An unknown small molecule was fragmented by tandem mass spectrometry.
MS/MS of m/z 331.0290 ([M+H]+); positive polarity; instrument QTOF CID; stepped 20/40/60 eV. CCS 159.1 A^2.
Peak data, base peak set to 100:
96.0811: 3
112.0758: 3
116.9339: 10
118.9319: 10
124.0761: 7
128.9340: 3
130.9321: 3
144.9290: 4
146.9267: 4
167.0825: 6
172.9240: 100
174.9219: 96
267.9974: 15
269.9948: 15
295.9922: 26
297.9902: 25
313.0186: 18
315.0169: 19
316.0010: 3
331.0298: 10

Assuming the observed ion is [M+H]+, M is 331.0290 - 1.0073 = 330.0217 Da.
Elemental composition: C12H15BrN2O4, +0.6 ppm, RDBE 6.
Identify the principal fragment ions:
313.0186 C12H14BrN2O3+, loss of water (H2O)
295.9922 C12H11BrNO3+, loss of H5NO
267.9974 C11H11BrNO2+, loss of CH5NO2
172.9240 C5H2BrO2+, loss of C7H14N2O2
116.9339 C3H2Br+, loss of C9H14N2O4
Fragment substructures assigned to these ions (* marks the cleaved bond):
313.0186 *C1(CC(N)=O)CCCN(C(=O)c2occc2Br)C1
295.9922 *C(=O)CC1(*)CCCN(C(=O)c2occc2Br)C1
267.9974 *CC1(*)CCCN(C(=O)c2occc2Br)C1
172.9240 *C(=O)c1occc1Br
Final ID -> NC(=O)CC1(O)CCCN(C(=O)c2occc2Br)C1 | C12H15BrN2O4
